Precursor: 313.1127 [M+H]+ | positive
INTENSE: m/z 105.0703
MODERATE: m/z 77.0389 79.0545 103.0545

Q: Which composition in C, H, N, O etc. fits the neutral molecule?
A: C16H16N4OS
Q: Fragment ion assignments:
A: 105.0703 C8H9+; 103.0545 C8H7+; 79.0545 C6H7+; 77.0389 C6H5+
Q: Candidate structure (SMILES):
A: Cc1cccc(CS(=O)Cc2nnnn2-c2ccccc2)c1
Q: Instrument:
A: Bruker timsTOF Pro 2
Q: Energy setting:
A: 40 eV
Q: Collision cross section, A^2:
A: 173.4
